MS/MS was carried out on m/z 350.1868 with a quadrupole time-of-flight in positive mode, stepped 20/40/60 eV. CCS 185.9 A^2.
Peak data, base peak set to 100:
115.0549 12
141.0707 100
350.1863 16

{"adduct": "[M+H]+", "neutral_mass": "349.1790", "formula": "C21H23N3O2", "fragments": "141.0707 C11H9+", "smiles": "Cc1c(C2CN(Cc3cccc4ccccc34)CC2C(=O)O)cnn1C", "name": "(3R,4S)-4-(1,5-dimethyl-1H-pyrazol-4-yl)-1-[(naphthalen-1-yl)methyl]pyrrolidine-3-carboxylic acid"}
